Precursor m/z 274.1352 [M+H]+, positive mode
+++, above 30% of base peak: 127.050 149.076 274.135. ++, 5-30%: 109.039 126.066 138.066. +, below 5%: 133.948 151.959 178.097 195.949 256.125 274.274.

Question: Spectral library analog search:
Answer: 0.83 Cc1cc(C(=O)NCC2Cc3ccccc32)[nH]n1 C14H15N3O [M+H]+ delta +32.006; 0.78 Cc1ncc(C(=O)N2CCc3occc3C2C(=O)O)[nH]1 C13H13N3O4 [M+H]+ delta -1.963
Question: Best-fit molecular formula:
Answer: C15H16FN3O
Question: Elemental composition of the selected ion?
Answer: C15H17FN3O+
Question: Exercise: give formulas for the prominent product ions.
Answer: 149.076 C10H10F+; 138.066 C6H8N3O+; 126.066 C5H8N3O+
Question: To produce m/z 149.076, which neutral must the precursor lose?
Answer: C5H7N3O
Question: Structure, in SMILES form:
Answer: Cn1cnc(C(=O)N2CCCC2c2ccc(F)cc2)c1
Question: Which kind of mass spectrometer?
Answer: Orbitrap ID-X
Question: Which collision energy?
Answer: NCE 20
